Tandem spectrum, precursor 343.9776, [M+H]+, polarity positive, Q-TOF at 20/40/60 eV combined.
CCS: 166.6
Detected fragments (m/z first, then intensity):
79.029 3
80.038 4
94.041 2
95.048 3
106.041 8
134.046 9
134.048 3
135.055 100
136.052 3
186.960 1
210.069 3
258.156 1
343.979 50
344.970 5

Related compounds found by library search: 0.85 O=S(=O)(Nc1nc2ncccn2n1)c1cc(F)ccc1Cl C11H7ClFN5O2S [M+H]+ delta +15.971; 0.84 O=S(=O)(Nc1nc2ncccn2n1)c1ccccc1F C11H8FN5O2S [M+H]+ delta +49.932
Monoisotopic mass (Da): 342.9698
Formulas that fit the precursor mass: C10H5ClF3NO7 (-1.0 ppm), C11H7Cl2N5O2S (+1.7 ppm), C15H3F2N3OS2 (+5.1 ppm), C10H2FN3O10 (-6.1 ppm), C13H5Cl2F2N3O2 (-6.9 ppm); 86 CHNOPSFCl formulas within 10 ppm
What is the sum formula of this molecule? C11H7Cl2N5O2S
Major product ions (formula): 134.046 C5H4N5+
Substructures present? sulfonamide; benzene ring; pyrimidine; aryl chloride
Putative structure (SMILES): O=S(=O)(Nc1nc2ncccn2n1)c1c(Cl)cccc1Cl
